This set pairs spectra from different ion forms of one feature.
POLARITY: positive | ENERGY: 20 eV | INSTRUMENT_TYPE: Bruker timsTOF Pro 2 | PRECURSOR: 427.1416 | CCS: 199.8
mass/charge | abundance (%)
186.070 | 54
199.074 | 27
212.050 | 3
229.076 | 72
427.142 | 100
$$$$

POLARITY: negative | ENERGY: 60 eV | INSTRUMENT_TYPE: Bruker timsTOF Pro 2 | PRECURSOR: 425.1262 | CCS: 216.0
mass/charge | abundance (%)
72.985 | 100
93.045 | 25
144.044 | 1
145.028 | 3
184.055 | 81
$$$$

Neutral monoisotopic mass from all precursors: 426.1343 from 427.1416 as [M+H]+; 426.1335 from 425.1262 as [M-H]-.
Question: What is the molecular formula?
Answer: C19H21F3N4O2S
Question: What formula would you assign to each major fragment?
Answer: from the [M-H]- precursor, 184.055 C7H10N3OS-; 145.028 C7H4F3-; 93.045 C5H5N2-
Question: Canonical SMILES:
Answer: O=C(Nc1nnc(C2CCOCC2)s1)NC1(c2cccc(C(F)(F)F)c2)CCC1
Question: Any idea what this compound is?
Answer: 1-[5-(oxan-4-yl)-1,3,4-thiadiazol-2-yl]-3-{1-[3-(trifluoromethyl)phenyl]cyclobutyl}urea
